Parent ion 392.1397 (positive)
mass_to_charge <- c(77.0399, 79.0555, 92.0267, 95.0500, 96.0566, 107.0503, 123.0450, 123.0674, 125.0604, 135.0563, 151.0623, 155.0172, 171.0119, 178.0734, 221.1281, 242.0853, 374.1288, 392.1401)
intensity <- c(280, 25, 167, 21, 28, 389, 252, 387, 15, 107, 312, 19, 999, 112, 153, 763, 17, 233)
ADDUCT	[M+H]+
CANDIDATE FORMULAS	C15H15F2N9O2 (+1.9 ppm), C17H21N5O4S (+2.6 ppm), C12H19ClF5N7 (+3.5 ppm), C9H19F6N5O5 (+8.7 ppm); 125 CHNOPSFCl formulas within 10 ppm
FORMULA	C17H21N5O4S
FRAGMENTS	242.0853 C11H16NO3S+, 171.0119 C7H7O3S+, 151.0623 C6H7N4O+, 123.0674 C5H7N4+, 107.0503 C7H7O+
DIAGNOSTIC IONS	77.0399 = phenyl
SMILES	COc1ccc(S(=O)(=O)NC(c2nc(-c3ccn(C)n3)no2)C(C)C)cc1
INSTRUMENT	Bruker timsTOF Pro 2
COLLISION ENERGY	20/40/60 eV combined
CCS	191.7
